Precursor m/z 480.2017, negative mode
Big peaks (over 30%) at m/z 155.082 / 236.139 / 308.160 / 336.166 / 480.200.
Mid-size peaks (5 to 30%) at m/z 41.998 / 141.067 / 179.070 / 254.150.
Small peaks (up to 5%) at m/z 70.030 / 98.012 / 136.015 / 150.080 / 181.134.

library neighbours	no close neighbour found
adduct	[M+Cl]-
candidate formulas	C22H31N5O5 (-0.5 ppm), C18H27F4N9 (-0.6 ppm), C25H36ClN3S (+1.0 ppm), C15H34ClF2N9S (+1.9 ppm), C19H32FN5O6 (-3.1 ppm); 49 CHNOPSFCl formulas within 5 ppm
formula	C22H31N5O5
groups	amide, ketone, carbamate, benzene ring
smiles	CC(C)CC(NC(=O)OCc1ccccc1)C(=O)NC(C(=O)NCC(=O)C=[N+]=[N-])C(C)C
name	Z-Lvg-chn2
instrument	Orbitrap ID-X, MSn scans merged into one pseudo-MS2
collision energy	NCE 15/20/40/60 merged
